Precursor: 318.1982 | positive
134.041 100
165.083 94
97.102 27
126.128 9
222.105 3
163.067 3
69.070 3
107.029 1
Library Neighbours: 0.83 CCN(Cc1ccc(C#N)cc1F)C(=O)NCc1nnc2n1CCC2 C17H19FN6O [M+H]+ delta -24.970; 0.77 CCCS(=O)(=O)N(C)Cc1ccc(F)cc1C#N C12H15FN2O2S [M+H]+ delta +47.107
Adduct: [M+H]+
Neutral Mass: 317.1903
Formula: C18H24FN3O
Name: N-[(5-cyano-2-fluorophenyl)methyl]-N-methyl-2-[(2-methylcyclohexyl)amino]acetamide
Smiles: CC1CCCCC1NCC(=O)N(C)Cc1cc(C#N)ccc1F
Instrument: Bruker timsTOF Pro 2
Collision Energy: 40 eV
Ccs: 182.1
